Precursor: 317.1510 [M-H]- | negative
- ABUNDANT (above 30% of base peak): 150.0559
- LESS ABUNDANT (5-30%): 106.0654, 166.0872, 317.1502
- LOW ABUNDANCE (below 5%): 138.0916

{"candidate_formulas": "C17H22N2O4 (+1.0 ppm), C18H18N6 (-3.2 ppm), C8H21F3N8S (+6.5 ppm), C15H21F3N2O2 (+8.7 ppm), C17H23ClN4 (-9.0 ppm); 33 CHNOPSFCl formulas within 10 ppm", "formula": "C17H22N2O4", "fragments": "166.0872 C9H12NO2-; 150.0559 C8H8NO2-; 106.0654 C7H8N-", "rdbe": "8", "groups": "carboxylic acid; amide; benzene ring", "smiles": "Cc1ccc(C(=O)O)cc1NC(=O)CCC(=O)NC1CCCC1", "instrument": "Bruker timsTOF Pro 2", "collision_energy": "20 eV", "ccs": "184.4"}
